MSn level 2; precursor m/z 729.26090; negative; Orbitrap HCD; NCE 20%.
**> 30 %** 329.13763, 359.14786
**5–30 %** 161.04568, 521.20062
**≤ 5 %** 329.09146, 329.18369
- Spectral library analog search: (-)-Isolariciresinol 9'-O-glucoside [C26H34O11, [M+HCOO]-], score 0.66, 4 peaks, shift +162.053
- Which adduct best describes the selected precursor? [M+HCOO]-
- Which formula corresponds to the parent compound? C32H44O16
- What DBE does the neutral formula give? 11
- NP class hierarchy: Shikimates and Phenylpropanoids / Lignans / Furanoid lignans
- Compound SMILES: COc1cc(CC2COC(c3ccc(OC4OC(CO)C(O)C(O)C4O)c(OC)c3)C2CO)ccc1OC1OC(CO)C(O)C(O)C1O
- Compound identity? Clemastanin B
